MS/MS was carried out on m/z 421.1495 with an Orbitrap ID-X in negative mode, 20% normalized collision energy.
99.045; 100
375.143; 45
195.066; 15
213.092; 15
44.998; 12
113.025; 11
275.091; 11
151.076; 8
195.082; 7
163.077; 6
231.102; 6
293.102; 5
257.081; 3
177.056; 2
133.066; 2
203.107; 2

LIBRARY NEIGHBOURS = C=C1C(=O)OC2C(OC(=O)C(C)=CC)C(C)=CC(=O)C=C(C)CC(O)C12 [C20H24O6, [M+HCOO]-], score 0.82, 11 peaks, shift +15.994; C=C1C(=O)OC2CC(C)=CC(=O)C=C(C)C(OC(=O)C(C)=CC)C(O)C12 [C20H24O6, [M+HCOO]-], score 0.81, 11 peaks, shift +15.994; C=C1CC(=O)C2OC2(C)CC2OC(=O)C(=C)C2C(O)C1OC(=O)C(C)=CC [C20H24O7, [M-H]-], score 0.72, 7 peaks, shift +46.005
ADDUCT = [M+HCOO]-
FORMULA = C20H24O7
CLASS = Fatty Acyls / Fatty acid esters
SMILES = C=C1C(=O)CC2OC2(C)CC2OC(=O)C(=C)C2C(O)C1OC(=O)C(C)=CC
